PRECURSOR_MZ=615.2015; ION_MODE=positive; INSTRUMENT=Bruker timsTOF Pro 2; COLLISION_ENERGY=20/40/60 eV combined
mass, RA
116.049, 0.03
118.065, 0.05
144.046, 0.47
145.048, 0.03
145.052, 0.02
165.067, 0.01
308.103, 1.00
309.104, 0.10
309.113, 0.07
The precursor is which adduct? [2M+H]+
MolecularFormula: C17H13N3O3
What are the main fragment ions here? 308.103 C17H14N3O3+, 144.046 C9H6NO+, 118.065 C8H8N+
Calc. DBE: 13
Detected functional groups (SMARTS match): amide; benzene ring; indole
Assigned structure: Cn1c(=O)oc2cc(NC(=O)c3ccc4cc[nH]c4c3)ccc21
Identify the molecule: N-(3-methyl-2-oxo-2,3-dihydro-1,3-benzoxazol-6-yl)-1H-indole-6-carboxamide
